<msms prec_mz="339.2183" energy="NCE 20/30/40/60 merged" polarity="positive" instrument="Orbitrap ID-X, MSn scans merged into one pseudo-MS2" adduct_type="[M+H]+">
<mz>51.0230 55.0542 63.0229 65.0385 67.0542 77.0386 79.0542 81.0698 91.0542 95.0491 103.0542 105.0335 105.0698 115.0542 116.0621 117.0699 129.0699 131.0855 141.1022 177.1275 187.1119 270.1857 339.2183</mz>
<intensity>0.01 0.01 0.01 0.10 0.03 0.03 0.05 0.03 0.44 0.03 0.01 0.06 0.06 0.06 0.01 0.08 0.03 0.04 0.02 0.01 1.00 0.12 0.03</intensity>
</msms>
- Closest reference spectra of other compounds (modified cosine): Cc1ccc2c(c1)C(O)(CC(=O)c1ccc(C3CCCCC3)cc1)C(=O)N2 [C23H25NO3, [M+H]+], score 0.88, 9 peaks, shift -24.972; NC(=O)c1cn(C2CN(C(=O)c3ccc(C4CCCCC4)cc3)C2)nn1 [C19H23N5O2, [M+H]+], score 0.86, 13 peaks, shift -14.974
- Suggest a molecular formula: C20H26N4O
- Fragmentation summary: 270.1857 C18H24NO+, 187.1119 C13H15O+, 117.0699 C9H9+, 115.0542 C9H7+, 105.0698 C8H9+, 105.0335 C7H5O+, 91.0542 C7H7+, 65.0385 C5H5+
- Resolved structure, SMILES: O=C(c1ccc(C2CCCCC2)cc1)N1CCCC(n2ccnn2)C1
